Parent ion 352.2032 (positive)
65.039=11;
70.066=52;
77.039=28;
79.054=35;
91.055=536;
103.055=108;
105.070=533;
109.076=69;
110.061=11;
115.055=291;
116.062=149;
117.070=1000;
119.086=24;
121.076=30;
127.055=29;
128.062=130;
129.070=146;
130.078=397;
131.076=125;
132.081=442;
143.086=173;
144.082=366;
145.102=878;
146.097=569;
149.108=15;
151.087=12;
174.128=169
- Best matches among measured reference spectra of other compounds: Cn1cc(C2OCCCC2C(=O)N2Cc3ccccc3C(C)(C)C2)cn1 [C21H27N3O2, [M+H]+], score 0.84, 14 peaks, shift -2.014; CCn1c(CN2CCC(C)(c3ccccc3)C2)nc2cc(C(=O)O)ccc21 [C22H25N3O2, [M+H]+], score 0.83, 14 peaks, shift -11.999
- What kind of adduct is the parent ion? [M+H]+
- What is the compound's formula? C21H25N3O2
- Main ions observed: 146.097 C10H12N+; 145.102 C11H13+; 117.070 C9H9+
- What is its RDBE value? 11
- Proposed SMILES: CCC1Cc2ccccc2CN1CC(=O)Nc1cccc(NC(C)=O)c1
- MS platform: Bruker timsTOF Pro 2
- Which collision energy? 60 eV
- Collision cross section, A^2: 182.8
